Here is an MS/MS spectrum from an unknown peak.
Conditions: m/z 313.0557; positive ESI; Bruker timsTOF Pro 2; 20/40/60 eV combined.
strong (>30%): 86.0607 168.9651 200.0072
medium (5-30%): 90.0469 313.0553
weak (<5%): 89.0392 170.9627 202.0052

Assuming [M+H]+, what neutral mass results? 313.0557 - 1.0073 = 312.0484 Da.
Elemental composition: C13H17BrN2O2, +3.5 ppm, RDBE 6.
Consistent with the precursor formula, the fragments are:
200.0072 C8H11BrN+, loss of C5H7NO2
168.9651 C7H6Br+, loss of C6H12N2O2
90.0469 C7H6+, loss of C6H12BrN2O2
89.0392 C7H5+, loss of C6H13BrN2O2
86.0607 C4H8NO+, loss of C9H10BrNO
The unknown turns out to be N-[(2-bromophenyl)methyl]-N-methylmorpholine-3-carboxamide; its formula is C13H17BrN2O2 and its SMILES is CN(Cc1ccccc1Br)C(=O)C1COCCN1.
